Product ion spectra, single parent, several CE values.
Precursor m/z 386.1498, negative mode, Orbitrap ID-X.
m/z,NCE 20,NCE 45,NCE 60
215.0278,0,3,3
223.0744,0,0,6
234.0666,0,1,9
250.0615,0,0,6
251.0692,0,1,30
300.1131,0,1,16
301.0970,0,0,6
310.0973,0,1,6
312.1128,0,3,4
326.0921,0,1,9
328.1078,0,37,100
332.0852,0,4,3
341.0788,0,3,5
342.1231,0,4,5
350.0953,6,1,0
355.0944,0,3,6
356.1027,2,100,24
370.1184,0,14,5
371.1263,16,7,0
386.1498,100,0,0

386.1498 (C23H20N3O3-) dominates at low energy and 328.1078 (C20H14N3O2-) at high energy.
Adduct: [M-H]-
Formula: C23H21N3O3
Name: APS-2-79
Smiles: O(c1ccccc1)c1ccc(Nc2ncnc3cc(OC)c(OC)cc23)c(C)c1
